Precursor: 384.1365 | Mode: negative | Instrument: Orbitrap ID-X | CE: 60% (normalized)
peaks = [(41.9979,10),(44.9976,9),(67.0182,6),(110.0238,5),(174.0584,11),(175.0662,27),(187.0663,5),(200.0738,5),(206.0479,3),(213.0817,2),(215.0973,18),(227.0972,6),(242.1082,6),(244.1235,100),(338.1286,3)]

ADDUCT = [M+HCOO]-
FORMULA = C19H18FN3O2
NAME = 3-[3-(4-FLUOROPHENYL)-1H-PYRAZOL-5-YL]-1-(FURAN-3-CARBONYL)PIPERIDINE
SMILES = o1ccc(C(=O)N2CCCC(c3cc(-c4ccc(F)cc4)n[nH]3)C2)c1
